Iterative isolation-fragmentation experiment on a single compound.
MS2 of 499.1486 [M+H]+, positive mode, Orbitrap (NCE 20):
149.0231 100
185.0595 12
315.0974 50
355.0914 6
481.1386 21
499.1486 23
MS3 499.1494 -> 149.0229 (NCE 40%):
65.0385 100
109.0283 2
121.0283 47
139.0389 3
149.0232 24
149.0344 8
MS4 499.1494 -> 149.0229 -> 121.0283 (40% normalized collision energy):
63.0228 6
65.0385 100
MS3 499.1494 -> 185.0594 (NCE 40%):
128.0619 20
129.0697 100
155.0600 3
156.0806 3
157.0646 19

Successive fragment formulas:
C28H23N2O7+ -(C20H18N2O4)-> C8H5O3+ -(CO)-> C7H5O2+
C28H23N2O7+ -(C16H14N2O5)-> C12H9O2+
- Formula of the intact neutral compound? C28H22N2O7
- Predicted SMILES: COc1cc(C=NNC(=O)COc2cccc3ccccc23)ccc1OC(=O)c1ccc2c(c1)OCO2
